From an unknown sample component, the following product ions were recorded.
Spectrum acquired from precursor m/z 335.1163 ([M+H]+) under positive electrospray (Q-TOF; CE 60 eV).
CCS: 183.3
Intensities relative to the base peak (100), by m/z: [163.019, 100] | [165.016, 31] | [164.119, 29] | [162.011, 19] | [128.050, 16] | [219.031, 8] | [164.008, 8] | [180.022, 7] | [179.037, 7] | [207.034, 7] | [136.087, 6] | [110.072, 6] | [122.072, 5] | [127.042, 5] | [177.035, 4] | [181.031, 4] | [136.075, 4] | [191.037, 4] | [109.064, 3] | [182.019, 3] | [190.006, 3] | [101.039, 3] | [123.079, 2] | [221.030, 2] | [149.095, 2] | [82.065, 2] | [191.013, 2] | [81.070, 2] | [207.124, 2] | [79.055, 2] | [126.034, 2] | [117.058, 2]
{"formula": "C17H19ClN2O3", "groups": "amide, alcohol, benzene ring, pyridine, aryl chloride", "smiles": "O=C(NCCC1(O)CCCOC1)c1ccnc2cc(Cl)ccc12"}
